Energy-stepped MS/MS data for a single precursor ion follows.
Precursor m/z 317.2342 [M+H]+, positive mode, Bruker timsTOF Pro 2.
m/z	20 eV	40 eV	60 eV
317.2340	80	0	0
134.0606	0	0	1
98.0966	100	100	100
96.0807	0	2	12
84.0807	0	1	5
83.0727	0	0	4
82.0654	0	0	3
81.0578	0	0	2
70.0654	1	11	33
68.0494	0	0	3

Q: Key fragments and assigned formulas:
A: 98.0966 C6H12N+; 96.0807 C6H10N+; 70.0654 C4H8N+
Q: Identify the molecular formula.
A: C18H28N4O
Q: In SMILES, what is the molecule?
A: CN1CCCC(N2CCN(Cc3cccc(C(N)=O)c3)CC2)C1
Q: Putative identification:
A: 3-{[4-(1-methylpiperidin-3-yl)piperazin-1-yl]methyl}benzamide
